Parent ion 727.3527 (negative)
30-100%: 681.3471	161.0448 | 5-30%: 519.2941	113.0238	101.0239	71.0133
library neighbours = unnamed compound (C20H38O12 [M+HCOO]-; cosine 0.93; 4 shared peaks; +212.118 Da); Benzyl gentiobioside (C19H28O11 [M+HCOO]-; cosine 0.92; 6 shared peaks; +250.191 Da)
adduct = [M+HCOO]-
formula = C35H54O13
precursor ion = C36H55O15-
fragments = 681.3471 C35H53O13-; 519.2941 C29H43O8-; 161.0448 C6H9O5-; 113.0238 C5H5O3-; 101.0239 C4H5O3-
neutral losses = CH2O2 (formic acid from the adduct) to 681.3471
rdbe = 9
class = Steroids and steroid derivatives / Steroid lactones
np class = Terpenoids / Steroids / Cardenolides
smiles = O(C1CCC2(C)C(CCC3C2CCC2(C)C(C4=CC(=O)OC4)CCC32O)C1)C1OC(C)C(O)C(O)C1OC1OC(CO)C(O)C(O)C1O
reported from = Digitalis lanata
instrument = Orbitrap ID-X
collision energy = NCE 20%
